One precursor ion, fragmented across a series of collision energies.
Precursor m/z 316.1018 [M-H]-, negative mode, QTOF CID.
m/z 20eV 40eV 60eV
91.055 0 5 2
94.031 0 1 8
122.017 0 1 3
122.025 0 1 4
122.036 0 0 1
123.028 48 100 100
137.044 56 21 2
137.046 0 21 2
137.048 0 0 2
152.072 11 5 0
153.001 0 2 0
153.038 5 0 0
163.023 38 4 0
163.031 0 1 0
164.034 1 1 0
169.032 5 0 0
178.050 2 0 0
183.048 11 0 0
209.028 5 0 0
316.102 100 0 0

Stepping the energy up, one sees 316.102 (C17H18NO3S-) lose its lead to 123.028 (C7H7S-).
Write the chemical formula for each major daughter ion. 163.023 C9H7OS-, 152.072 C8H10NO2-, 137.044 C8H9S-, 123.028 C7H7S-
Anyone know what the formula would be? C17H19NO3S
Connectivity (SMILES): COc1cc(NC(=O)CSc2ccc(C)cc2)cc(OC)c1
Any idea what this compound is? N-(3,5-dimethoxyphenyl)-2-[(4-methylphenyl)sulfanyl]acetamide
